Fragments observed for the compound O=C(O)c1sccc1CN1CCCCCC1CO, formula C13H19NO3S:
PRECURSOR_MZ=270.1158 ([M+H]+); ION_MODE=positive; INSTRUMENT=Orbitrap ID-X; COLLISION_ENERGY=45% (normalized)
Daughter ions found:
44.0494 (2)(C2H6N+)  85.0104 (10)(C4H5S+)  97.0104 (9)(C5H5S+)  112.1118 (9)(C7H14N+)  128.1068 (5)(C7H14NO+)  130.1224 (12)(C7H16NO+)  141.0002 (100)(C6H5O2S+)  270.1163 (3)(C13H20NO3S+)
